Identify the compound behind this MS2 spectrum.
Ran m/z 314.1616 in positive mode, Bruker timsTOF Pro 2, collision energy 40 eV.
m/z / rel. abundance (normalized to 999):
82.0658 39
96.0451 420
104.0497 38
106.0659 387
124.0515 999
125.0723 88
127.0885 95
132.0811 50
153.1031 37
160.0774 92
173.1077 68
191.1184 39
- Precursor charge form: [M+H]+
- Empirical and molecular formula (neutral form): C16H19N5O2
- Compound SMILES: CN(C(=O)Cc1cnnn1C)C1CCN(c2ccccc2)C1=O
